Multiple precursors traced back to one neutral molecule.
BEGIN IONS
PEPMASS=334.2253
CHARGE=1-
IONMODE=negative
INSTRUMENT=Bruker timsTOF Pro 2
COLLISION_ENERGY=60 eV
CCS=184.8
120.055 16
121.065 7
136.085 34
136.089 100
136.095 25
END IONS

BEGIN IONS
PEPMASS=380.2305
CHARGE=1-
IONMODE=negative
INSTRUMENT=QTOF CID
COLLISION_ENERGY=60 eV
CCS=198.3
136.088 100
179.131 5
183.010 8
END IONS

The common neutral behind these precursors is 335.2326 from 334.2253 as [M-H]-; 335.2323 from 380.2305 as [M+HCOO]-.
{"formula": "C17H29N5O2", "fragments": "from the [M-H]- precursor, 136.089 C7H10N3-, 121.065 C8H9O-, 120.055 C6H6N3-", "smiles": "CC(C)c1nnc2n1CCN(C(=O)NCC1CC(C)(C)CO1)C2C"}
